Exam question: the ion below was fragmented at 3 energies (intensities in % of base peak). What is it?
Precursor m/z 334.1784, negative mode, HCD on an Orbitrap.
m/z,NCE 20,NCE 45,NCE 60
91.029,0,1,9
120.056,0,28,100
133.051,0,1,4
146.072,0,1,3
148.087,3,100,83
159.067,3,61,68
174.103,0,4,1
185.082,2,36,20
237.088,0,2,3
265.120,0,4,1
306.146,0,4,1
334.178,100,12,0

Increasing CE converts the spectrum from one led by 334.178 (C18H20N7-) to one led by 120.056 (C6H6N3-).
ADDUCT: [M-H]-
FRAGMENTS: 185.082 C10H9N4-, 159.067 C8H7N4-, 148.087 C8H10N3-, 120.056 C6H6N3-
FORMULA: C18H21N7
SMILES: c1nc(C2CCC2)cc(N2CCN(c3ncnc4cc[nH]c34)CC2)n1
